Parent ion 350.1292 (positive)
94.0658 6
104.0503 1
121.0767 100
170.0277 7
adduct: [M+H]+
neutral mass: 349.1209
formula: C15H19N5O3S
fragments: 170.0277 C7H8NO2S+, 121.0767 C7H9N2+, 94.0658 C6H8N+
smiles: NS(=O)(=O)c1cccc(CNC(=O)NC2CCCc3cn[nH]c32)c1
instrument: Bruker timsTOF Pro 2
collision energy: 40 eV
ccs: 174.3
